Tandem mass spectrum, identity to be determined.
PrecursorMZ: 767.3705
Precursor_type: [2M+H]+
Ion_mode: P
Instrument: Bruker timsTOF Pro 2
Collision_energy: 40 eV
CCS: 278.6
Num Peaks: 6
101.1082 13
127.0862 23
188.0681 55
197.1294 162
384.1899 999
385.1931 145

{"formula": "C19H24F3N3O2", "rdbe": "8", "smiles": "CC1CN(C(=O)C2CCC(=O)N(C)C2c2ccc(C(F)(F)F)cc2)CCN1"}
